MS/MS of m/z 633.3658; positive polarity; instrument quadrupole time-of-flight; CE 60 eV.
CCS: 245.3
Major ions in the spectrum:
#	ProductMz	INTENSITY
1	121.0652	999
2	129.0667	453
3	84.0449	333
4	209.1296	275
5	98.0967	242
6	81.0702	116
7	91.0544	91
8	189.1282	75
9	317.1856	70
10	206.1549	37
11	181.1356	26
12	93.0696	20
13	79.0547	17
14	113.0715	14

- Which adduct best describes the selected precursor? [2M+H]+
- Which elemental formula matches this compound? C18H24N2O3
- Assigned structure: C1CCCC1(CNC(=O)C1CCC(=O)N1)c1ccccc1OC
